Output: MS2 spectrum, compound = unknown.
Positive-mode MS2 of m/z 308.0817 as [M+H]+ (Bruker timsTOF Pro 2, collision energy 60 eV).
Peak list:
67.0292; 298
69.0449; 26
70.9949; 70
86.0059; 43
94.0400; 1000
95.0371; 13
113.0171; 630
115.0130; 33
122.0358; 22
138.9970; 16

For [M+H]+ the neutral molecule weighs 308.0817 - 1.0073 = 307.0744.
Candidate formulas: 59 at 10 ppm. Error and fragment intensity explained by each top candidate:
C12H13N5O3S +1.7 ppm, 100%
C9H14FN5O4S -2.1 ppm, 100%
C9H11F2N5O5 +5.2 ppm, 100%
C12H13N5O3S and C9H11F2N5O5 explain the fragments about equally well. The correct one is C12H13N5O3S (+1.7 ppm, RDBE 9).
Main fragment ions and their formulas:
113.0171 C4H5N2S+, loss of C8H9N3O3
94.0400 C4H4N3+, loss of C8H10N2O3S
86.0059 C3H4NS+, loss of C9H10N4O3
Portions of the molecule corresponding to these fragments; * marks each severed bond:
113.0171 *Cc1csc(N*)n1
94.0400 *c1nccnc1N
86.0059 *c1csc(*)n1
Structure: CCOC(=O)Cc1csc(NC(=O)c2nccnc2N)n1 (C12H13N5O3S).
